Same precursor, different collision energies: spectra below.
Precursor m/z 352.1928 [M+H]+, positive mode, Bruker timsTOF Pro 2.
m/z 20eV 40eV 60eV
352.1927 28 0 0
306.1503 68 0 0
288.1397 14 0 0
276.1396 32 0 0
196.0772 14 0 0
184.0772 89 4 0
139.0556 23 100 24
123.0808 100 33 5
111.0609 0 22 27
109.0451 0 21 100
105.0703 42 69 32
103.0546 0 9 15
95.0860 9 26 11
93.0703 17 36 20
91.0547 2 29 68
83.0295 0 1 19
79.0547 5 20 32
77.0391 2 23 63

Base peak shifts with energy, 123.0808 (C8H11O+) first, then 109.0451 (C7H6F+) at the top of the ramp.
Note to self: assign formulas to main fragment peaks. 306.1503 C17H21FNO3+, 288.1397 C17H19FNO2+, 276.1396 C16H19FNO2+, 196.0772 C10H11FNO2+, 184.0772 C9H11FNO2+, 139.0556 C8H8FO+, 123.0808 C8H11O+, 111.0609 C7H8F+
Composition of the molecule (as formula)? C19H26FNO4
Canonical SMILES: CCOC1CC(NC(=O)COc2cc(C)ccc2F)C12CCOCC2
